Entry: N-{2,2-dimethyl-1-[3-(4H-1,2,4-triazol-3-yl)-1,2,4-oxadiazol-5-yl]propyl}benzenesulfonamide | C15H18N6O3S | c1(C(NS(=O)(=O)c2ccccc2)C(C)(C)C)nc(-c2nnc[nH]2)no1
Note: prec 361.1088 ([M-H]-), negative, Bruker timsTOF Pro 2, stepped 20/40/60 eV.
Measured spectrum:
LARGE [> 30 %] at m/z 108.0309 [C3H2N5-].
MEDIUM [5–30 %] at m/z 93.0199 163.0370 [C5H3N6O-] 220.1073 297.1463 361.1071 [C15H17N6O3S-].
SMALL [≤ 5 %] at m/z 80.0250 141.0010 [C6H5O2S-] 177.1013.
